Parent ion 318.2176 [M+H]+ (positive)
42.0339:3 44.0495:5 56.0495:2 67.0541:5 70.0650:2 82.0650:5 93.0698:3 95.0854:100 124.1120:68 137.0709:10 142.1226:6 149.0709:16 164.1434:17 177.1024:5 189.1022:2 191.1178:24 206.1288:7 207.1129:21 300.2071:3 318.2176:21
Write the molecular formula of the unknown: C18H27N3O2
Key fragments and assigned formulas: 191.1178 C11H15N2O+, 124.1120 C8H14N+, 95.0854 C7H11+
Inferred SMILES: O=c1ccc(C2CC2)nn1CC1CN(CC2(O)CCCCC2)C1
Instrument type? Orbitrap ID-X
CE: NCE 45%
